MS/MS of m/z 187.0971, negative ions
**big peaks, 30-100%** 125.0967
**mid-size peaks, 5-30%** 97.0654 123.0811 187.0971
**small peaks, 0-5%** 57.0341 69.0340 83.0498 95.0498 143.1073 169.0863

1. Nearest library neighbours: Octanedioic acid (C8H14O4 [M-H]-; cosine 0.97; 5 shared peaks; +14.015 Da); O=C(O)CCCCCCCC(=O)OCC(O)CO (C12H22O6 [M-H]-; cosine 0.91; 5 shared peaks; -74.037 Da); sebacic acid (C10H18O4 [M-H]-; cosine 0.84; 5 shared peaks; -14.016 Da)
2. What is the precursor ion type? [M-H]-
3. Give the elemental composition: C9H16O4
4. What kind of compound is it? Lipids and lipid-like molecules > Fatty Acyls > Fatty acids and conjugates
5. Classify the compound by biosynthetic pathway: Fatty acids; Fatty Acids and Conjugates; Dicarboxylic acids
6. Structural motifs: carboxylic acid, long alkyl chain
7. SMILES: O=C(O)CCCCCCCC(=O)O
8. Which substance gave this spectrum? azelaic acid
9. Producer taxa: Homo sapiens, Fritillaria monantha, Fritillaria hupehensis
10. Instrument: Orbitrap ID-X
11. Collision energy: NCE 30
